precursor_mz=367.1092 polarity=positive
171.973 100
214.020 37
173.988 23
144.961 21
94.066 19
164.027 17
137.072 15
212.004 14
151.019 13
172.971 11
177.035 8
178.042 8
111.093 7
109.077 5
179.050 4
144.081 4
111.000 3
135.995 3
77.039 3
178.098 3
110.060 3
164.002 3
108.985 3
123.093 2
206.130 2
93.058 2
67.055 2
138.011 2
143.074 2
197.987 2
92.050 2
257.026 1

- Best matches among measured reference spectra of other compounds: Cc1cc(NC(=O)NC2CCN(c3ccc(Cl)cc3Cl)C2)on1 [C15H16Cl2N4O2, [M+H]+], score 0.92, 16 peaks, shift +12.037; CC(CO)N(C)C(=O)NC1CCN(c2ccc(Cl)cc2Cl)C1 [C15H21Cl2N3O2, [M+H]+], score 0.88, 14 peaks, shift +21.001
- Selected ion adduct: [M+H]+
- Possible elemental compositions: C13H20F5O4P (0.0 ppm), C17H20Cl2N4O (+1.4 ppm), C23H14N2O3 (+4.0 ppm), C11H22Cl2F2N4O3 (-4.9 ppm); 134 CHNOPSFCl formulas within 10 ppm
- Identify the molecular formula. C17H20Cl2N4O
- MS2 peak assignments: 214.020 C10H10Cl2N+; 173.988 C7H6Cl2N+; 171.973 C7H4Cl2N+
- Candidate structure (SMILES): N#CC1CCN(C(=O)NC2CCN(c3ccc(Cl)cc3Cl)C2)CC1
- Which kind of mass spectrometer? Bruker timsTOF Pro 2
- Collision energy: 60 eV
- CCS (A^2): 183.4
